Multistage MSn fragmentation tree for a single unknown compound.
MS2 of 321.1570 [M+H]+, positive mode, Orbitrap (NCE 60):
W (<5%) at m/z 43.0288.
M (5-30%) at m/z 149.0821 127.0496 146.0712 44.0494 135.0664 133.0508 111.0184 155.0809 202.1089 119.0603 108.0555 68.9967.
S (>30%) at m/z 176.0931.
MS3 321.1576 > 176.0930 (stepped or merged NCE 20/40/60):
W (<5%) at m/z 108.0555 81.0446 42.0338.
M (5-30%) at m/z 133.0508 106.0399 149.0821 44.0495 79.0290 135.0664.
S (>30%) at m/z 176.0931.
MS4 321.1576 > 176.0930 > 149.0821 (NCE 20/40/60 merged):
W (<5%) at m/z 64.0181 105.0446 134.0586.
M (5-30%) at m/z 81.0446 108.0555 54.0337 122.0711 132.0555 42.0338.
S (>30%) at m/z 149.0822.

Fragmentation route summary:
C16H17N8+ -(C8H7N3)-> C8H10N5+ -(CHN)-> C7H9N4+
{"formula": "C16H16N8", "smiles": "Cn1cnc2c(N3CCN(c4cnccc4C#N)CC3)ncnc21", "name": "3-[4-(9-methyl-9H-purin-6-yl)piperazin-1-yl]pyridine-4-carbonitrile"}
